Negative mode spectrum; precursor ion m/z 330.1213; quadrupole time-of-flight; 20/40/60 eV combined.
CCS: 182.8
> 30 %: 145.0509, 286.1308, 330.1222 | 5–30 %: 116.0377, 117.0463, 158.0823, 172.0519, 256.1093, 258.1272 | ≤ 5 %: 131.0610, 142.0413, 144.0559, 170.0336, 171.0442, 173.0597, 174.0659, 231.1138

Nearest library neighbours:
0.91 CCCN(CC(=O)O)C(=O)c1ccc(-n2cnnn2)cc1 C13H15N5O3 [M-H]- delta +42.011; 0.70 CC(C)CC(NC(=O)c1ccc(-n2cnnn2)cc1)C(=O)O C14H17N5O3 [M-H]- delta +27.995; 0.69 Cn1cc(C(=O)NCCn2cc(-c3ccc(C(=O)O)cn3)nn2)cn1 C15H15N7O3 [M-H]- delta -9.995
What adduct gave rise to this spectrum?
[M-H]-
Molecular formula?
C15H17N5O4
Which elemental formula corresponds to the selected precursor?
C15H16N5O4-
Elucidated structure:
O=C(O)CN(C(=O)c1ccc(-n2cnnn2)cc1)C1CCOCC1
